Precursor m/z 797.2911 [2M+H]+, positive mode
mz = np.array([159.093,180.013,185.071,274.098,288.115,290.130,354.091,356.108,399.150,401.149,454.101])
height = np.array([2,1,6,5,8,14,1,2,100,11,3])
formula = C20H22N4O3S
precursor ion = C40H45N8O6S2+
fragments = 290.130 C18H16N3O+, 274.098 C17H12N3O+, 185.071 C11H9N2O+
smiles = Cc1ccc(S(=O)(=O)N(C)C)cc1NC(=O)c1cnn(-c2ccccc2C)c1
instrument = Bruker timsTOF Pro 2
collision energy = 20/40/60 eV combined
ccs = 276.5
